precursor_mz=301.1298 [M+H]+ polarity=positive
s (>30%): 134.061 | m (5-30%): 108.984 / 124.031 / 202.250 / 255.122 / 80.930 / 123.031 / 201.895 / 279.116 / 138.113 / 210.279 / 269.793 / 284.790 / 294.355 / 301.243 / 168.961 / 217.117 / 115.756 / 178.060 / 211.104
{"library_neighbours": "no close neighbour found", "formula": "C15H16N4O3", "fragments": "255.122 C14H15N4O+", "neutral_losses": "CH2O2 (formic acid (or H2O + CO)) to 255.122", "smiles": "Cc1cc(C(=O)NC2(C(=O)O)CCC2)ccc1-n1cncn1", "instrument": "Bruker timsTOF Pro 2", "collision_energy": "stepped 20/40/60 eV", "ccs": "208.4"}
